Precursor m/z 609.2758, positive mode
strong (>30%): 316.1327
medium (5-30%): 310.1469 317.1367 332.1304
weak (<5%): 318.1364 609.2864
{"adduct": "[2M+Na]+", "neutral_mass": "293.1427", "formula": "C16H20FNO3", "instrument": "Bruker timsTOF Pro 2", "collision_energy": "20 eV", "ccs": "240.3"}
